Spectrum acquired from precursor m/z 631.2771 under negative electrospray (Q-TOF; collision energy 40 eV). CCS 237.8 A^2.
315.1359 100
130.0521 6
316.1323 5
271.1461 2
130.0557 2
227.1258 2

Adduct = [2M-H]-
Formula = C17H20N2O4
Name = 4-[3-(7-methyl-1H-indol-3-yl)propanoyl]morpholine-2-carboxylic acid
Smiles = Cc1cccc2c(CCC(=O)N3CCOC(C(=O)O)C3)c[nH]c12
